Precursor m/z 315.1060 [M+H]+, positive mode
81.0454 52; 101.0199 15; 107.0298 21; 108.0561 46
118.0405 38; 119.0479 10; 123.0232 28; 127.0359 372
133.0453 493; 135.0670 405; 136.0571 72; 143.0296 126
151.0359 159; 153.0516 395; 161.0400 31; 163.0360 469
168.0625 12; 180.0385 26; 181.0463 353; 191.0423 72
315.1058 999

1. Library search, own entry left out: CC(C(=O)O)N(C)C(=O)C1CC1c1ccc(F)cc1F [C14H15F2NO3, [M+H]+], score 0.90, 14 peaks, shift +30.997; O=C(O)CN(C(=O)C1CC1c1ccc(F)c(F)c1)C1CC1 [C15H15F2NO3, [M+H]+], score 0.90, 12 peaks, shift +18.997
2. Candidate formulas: C16H12F2N4O (+2.6 ppm), C10H15ClN8O2 (-6.1 ppm), C13H18F4O2S (+7.5 ppm), C11H21ClFN2O3P (+7.9 ppm); 54 CHNOPSFCl formulas within 10 ppm
3. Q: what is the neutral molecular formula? C16H12F2N4O
4. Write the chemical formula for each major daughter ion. 191.0423 C10H5F2N2+, 153.0516 C9H7F2+, 151.0359 C9H5F2+, 135.0670 C6H7N4+, 133.0453 C9H6F+, 127.0359 C7H5F2+
5. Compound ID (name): rac-4-{5-[(1R,2R)-2-(2,4-difluorophenyl)cyclopropyl]-1,2,4-oxadiazol-3-yl}-5-methylpyrimidine
6. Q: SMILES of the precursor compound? Cc1cncnc1-c1noc(C2CC2c2ccc(F)cc2F)n1
7. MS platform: Bruker timsTOF Pro 2
8. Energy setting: stepped 20/40/60 eV
9. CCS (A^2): 174.2
